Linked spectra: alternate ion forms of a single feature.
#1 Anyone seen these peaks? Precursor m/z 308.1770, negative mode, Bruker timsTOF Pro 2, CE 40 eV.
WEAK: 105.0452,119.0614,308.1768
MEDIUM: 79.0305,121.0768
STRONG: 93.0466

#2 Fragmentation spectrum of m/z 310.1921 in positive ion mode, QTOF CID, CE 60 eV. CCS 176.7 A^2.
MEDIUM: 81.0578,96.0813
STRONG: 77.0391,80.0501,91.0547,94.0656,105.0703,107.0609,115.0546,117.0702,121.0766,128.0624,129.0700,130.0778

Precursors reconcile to 309.1843 from 308.1770 as [M-H]-, 309.1848 from 310.1921 as [M+H]+.
Question: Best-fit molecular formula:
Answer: C19H23N3O
Question: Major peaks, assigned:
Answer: from the [M-H]- precursor, 121.0768 C7H9N2-, 119.0614 C7H7N2-, 79.0305 C4H3N2-
Question: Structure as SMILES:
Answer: CC(C)c1ncncc1C(=O)NCC1(C)Cc2ccccc2C1
